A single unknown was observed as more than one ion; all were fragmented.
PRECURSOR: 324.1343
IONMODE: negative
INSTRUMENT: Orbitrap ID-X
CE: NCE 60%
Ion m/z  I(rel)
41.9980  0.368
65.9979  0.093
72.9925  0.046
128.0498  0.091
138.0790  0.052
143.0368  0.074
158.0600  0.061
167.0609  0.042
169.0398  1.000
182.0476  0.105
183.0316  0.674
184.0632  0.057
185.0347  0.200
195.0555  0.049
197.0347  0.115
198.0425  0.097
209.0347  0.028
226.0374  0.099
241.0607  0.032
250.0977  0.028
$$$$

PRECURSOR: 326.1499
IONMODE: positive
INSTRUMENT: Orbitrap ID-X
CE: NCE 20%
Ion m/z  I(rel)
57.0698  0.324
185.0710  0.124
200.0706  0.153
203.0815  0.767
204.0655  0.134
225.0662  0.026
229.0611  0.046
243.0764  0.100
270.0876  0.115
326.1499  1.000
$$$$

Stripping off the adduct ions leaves 325.1416 from 324.1343 as [M-H]-; 325.1426 from 326.1499 as [M+H]+.
{"formula": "C18H19N3O3", "fragments": "from the [M+H]+ precursor, 270.0876 C14H12N3O3+; 203.0815 C11H11N2O2+; 185.0710 C11H9N2O+; 57.0698 C4H9+", "smiles": "COc1ccc2nccc(C(=O)Nc3cc(C(C)(C)C)no3)c2c1"}
